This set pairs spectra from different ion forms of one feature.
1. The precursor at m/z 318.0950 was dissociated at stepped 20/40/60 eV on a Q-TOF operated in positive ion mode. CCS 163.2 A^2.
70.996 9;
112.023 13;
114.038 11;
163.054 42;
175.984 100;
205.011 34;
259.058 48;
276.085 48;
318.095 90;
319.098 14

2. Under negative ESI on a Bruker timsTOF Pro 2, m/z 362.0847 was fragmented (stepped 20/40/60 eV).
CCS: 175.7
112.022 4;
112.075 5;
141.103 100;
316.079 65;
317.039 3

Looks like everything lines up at 317.0877 from 318.0950 as [M+H]+; 317.0865 from 362.0847 as [M+HCOO]- neutral.
formula	C12H19N3O3S2
fragments	from the [M+HCOO]- precursor, 316.079 C12H18N3O3S2-, 141.103 C7H13N2O-, 112.075 C6H10NO-, 112.022 C5H6NS-
smiles	CC(=O)NC1CCN(S(=O)(=O)c2sc(C)nc2C)CC1
